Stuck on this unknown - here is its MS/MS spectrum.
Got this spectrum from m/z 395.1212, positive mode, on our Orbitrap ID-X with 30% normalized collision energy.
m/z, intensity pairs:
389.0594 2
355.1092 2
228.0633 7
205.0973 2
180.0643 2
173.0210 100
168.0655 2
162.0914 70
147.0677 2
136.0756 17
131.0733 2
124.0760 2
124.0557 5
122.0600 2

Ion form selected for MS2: [M+H]+. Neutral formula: C19H17F3N2O4. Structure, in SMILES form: COc1ccc(N2CC(CNC(=O)c3cccc(C(F)(F)F)c3)OC2=O)cc1.
